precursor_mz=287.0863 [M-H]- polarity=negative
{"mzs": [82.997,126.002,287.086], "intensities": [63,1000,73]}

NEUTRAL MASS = 288.0932
CANDIDATE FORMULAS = C15H16N2O2S (+1.1 ppm), C10H11F3N6O (-3.7 ppm), C14H21ClO2S (-5.2 ppm), C8H16F3N4O2P (-9.4 ppm), C12H18Cl2N4 (+9.5 ppm); 44 CHNOPSFCl formulas within 10 ppm
FORMULA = C15H16N2O2S
FRAGMENTS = 126.002 C5H4NOS-, 82.997 C4H3S-
RDBE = 9
GROUPS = amide, benzene ring, thiophene
SMILES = CCc1cc(NC(=O)c2ccc(C(N)=O)s2)ccc1C
NAME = N2-(3-ethyl-4-methylphenyl)thiophene-2,5-dicarboxamide
INSTRUMENT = Bruker timsTOF Pro 2
COLLISION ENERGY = stepped 20/40/60 eV
CCS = 174.0
